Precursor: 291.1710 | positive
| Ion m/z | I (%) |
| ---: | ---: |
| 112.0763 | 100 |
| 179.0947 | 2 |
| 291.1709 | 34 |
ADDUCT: [M+H]+
NEUTRAL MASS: 290.1630
CANDIDATE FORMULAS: C13H23FN2O4 (-1.6 ppm), C16H22N2O3 (+2.3 ppm), C10H23N6O2P (+5.9 ppm), C14H19FN6 (-6.2 ppm), C13H26N2O3S (-9.3 ppm); 14 CHNOPSFCl formulas within 10 ppm
FORMULA: C16H22N2O3
FRAGMENTS: 112.0763 C6H10NO+
SMILES: COc1ccc2c(c1)N(CCN1CCCC1=O)CC(C)O2
NAME: 1-[2-(6-methoxy-2-methyl-3,4-dihydro-2H-1,4-benzoxazin-4-yl)ethyl]pyrrolidin-2-one
INSTRUMENT: Bruker timsTOF Pro 2
COLLISION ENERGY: 20 eV
CCS: 167.3
